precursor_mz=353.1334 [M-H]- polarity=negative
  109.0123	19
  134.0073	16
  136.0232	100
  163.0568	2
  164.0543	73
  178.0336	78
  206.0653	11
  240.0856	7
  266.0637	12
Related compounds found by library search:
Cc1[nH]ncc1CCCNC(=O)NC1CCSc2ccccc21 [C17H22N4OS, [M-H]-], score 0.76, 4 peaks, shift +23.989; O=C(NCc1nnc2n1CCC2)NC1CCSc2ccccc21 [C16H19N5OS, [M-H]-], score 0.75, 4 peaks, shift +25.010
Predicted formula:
C20H22N2O2S
Precursor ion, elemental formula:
C20H21N2O2S-
Peak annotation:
266.0637 C16H12NOS-; 240.0856 C15H14NS-; 206.0653 C11H12NOS-; 178.0336 C9H8NOS-; 164.0543 C9H10NS-; 136.0232 C7H6NS-; 134.0073 C7H4NS-; 109.0123 C6H5S-
Canonical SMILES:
c1ccc2c(c1)SCCC2NC(=O)CC(NC(C)=O)c1ccccc1
MS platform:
Bruker timsTOF Pro 2
Collision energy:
40 eV
Collision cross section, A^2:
185.4
